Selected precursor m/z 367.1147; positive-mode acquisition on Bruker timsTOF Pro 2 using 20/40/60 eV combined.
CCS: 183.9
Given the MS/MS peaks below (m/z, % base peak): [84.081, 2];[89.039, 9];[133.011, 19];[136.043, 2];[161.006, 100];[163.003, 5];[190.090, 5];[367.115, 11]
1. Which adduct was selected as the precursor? [M+H]+
2. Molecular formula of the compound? C17H22N2O3S2
3. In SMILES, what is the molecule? CCCS(=O)(=O)N1CCC(NC(=O)c2cc3ccccc3s2)CC1
